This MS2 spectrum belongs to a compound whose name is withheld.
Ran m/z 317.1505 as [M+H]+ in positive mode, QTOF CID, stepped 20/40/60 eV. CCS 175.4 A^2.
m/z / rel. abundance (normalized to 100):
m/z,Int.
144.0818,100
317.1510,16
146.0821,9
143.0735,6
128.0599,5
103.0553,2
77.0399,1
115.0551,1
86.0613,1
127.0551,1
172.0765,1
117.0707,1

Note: [M+H]+ assumed; M = 317.1505 - 1.0073 = 316.1432 Da.
My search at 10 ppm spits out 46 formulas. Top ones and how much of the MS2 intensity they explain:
C10H20N8O2S +0.7 ppm, 98%
C17H20N2O4 +2.9 ppm, 100%
C10H17FN8O3 +7.8 ppm, 99%
Best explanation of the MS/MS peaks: C17H20N2O4 (+2.9 ppm, RDBE 9).
Assign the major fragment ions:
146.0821 C6H12NO3+, loss of C11H9NO
144.0818 C10H10N+, loss of C7H11NO4
143.0735 C10H9N+, loss of C7H12NO4
Fragment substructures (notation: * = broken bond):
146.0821 *N1CCOC(CC(=O)O)C1
144.0818 *Cc1cn(C)c2ccccc12
143.0735 *Cc1cn(C)c2ccccc12
Result: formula C17H20N2O4, SMILES Cn1cc(CC(=O)N2CCOC(CC(=O)O)C2)c2ccccc21
